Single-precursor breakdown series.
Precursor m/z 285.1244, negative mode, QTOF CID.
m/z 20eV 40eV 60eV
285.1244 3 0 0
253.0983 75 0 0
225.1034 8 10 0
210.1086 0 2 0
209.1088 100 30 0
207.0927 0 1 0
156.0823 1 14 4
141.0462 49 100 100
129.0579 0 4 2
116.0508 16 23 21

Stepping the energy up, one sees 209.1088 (C14H13N2-) lose its lead to 141.0462 (C9H5N2-).
- Give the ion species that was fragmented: [M-H]-
- Which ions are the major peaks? 253.0983 C15H13N2O2-; 225.1034 C14H13N2O-; 209.1088 C14H13N2-; 141.0462 C9H5N2-; 116.0508 C8H6N-
- Give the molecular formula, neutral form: C16H18N2O3
- Which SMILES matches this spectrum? COC(=O)C1(NC(=O)c2cccc3cc[nH]c23)CCCC1
